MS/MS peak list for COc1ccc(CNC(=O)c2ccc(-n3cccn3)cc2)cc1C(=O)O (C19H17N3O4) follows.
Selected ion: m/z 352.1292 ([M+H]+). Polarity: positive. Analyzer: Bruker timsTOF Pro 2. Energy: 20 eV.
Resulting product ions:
m/z        int        annotation
352.1301   99         C19H18N3O4+
334.1191   965        C19H16N3O3+
200.0827   42         C11H10N3O+
171.0560   147        C10H7N2O+
165.0559   999        C9H9O3+
133.0293   27         C8H5O2+
CCS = 175.7
